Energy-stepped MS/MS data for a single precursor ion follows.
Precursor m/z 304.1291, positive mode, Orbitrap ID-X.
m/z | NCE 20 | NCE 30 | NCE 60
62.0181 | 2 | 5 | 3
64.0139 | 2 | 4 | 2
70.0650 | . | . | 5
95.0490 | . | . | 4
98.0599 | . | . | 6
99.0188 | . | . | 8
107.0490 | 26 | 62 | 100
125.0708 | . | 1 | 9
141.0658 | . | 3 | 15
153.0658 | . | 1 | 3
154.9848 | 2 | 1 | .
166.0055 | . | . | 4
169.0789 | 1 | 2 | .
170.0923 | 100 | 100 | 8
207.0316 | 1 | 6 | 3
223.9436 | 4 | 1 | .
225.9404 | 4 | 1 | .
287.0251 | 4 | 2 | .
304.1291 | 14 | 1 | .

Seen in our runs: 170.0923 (C7H12N3O2+) tops the low-energy scan, 107.0490 (C7H7O+) tops the high-energy scan.
- Give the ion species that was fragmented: [M+H]+
- Molecular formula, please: C15H17N3O4
- Elucidated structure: O=C1NC(=O)C2(CCCN(C(=O)Cc3ccc(O)cc3)C2)N1
